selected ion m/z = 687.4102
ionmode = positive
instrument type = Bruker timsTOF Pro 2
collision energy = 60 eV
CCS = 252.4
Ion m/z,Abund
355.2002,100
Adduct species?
[2M+Na]+
MolecularFormula:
C19H28N2O3
Which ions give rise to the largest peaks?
355.2002 C19H28N2NaO3+
Translate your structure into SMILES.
CC(C)OC1(C(=O)N2CCCN(c3ccccc3)CC2)CCOC1
What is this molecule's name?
1-phenyl-4-[3-(propan-2-yloxy)oxolane-3-carbonyl]-1,4-diazepane
